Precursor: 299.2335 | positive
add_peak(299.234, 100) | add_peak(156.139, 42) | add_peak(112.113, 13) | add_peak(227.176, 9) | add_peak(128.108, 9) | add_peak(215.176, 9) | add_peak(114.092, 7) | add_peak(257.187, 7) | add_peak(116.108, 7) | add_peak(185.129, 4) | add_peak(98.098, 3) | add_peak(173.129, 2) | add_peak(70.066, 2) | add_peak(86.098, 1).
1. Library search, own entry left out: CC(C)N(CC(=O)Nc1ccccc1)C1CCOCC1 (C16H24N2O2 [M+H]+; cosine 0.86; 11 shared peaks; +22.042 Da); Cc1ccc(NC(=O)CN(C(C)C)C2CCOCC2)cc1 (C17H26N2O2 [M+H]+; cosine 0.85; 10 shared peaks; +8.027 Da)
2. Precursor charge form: [M+H]+
3. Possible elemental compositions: C16H30N2O3 (+1.9 ppm), C14H27FN6 (-6.4 ppm), C9H27FN8O2 (+7.1 ppm); 4 CHNOPSFCl formulas within 10 ppm
4. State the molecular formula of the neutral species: C16H30N2O3
5. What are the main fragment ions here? 257.187 C13H25N2O3+; 227.176 C12H23N2O2+; 215.176 C11H23N2O2+; 156.139 C9H18NO+; 128.108 C7H14NO+; 116.108 C6H14NO+; 114.092 C6H12NO+; 112.113 C7H14N+
6. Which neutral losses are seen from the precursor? C3H6 (propene) to 257.187
7. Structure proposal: CC1CN(C(=O)CN(C(C)C)C2CCOCC2)CC(C)O1
8. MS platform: Bruker timsTOF Pro 2
9. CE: 20/40/60 eV combined
10. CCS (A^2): 177.4
